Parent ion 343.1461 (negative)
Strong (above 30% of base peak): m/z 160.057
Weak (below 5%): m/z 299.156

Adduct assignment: [M-H]-. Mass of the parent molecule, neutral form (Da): 344.1536. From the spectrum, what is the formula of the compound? C19H21FN2O3. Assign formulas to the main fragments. 160.057 C10H7FN-. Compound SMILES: Cc1nc2cc(F)ccc2cc1C(=O)N1CCCCC1CCC(=O)O. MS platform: Bruker timsTOF Pro 2. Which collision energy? 40 eV. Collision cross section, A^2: 255.6.
